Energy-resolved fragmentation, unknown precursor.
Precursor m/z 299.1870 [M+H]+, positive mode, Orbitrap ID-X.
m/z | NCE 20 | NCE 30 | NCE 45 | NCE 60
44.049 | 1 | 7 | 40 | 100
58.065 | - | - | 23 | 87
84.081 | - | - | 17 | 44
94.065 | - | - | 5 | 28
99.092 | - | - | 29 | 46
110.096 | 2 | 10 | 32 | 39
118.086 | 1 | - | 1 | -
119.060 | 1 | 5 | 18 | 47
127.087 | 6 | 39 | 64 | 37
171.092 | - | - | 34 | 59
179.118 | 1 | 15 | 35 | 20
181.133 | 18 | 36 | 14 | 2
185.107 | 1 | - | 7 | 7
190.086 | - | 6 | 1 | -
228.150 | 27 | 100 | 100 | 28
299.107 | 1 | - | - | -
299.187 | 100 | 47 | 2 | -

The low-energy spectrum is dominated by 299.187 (C17H23N4O+), the high-energy spectrum by 44.049 (C2H6N+).
Key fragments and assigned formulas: 228.150 C14H18N3+; 181.133 C10H17N2O+; 179.118 C10H15N2O+; 171.092 C11H11N2+; 127.087 C6H11N2O+; 119.060 C7H7N2+; 110.096 C7H12N+; 99.092 C5H11N2+. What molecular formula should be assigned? C17H22N4O. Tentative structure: C1CN(C2CCN(C)C2=O)CCC1c1c[nH]c2ncccc12.
